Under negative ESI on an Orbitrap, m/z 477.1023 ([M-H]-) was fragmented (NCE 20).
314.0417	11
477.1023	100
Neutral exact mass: 478.1111
Possible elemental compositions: C12H27F4N4O5PS2 (-0.2 ppm), C12H19F5N10OS2 (-1.9 ppm), C22H22O12 (-3.2 ppm), C14H22F4N6O4S2 (+3.3 ppm); 218 CHNOPSFCl formulas within 5 ppm
Neutral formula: C22H22O12
From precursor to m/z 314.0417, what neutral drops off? C6H11O5
SMILES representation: COc1cc(-c2oc3cc(O)cc(O)c3c(=O)c2OC2OC(CO)C(O)C(O)C2O)ccc1O
What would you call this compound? Isorhamnetin 3-galactoside
